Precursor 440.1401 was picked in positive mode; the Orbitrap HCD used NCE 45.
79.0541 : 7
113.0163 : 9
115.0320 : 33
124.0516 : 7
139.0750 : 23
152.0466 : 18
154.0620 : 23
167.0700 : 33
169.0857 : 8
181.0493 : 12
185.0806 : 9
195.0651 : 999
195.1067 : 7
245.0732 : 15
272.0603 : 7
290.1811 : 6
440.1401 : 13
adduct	[M+H]+
candidate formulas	C16H24F3N5O2S2 (+1.1 ppm), C21H21N5O4S (+3.2 ppm), C13H22F5N5O4S (+3.5 ppm); 116 CHNOPSFCl formulas within 5 ppm
formula	C21H21N5O4S
precursor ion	C21H22N5O4S+
groups	amide, methoxy, benzene ring
smiles	CCc1nnc2sc(-c3ccc(NC(=O)c4cc(OC)c(OC)c(OC)c4)cc3)nn12
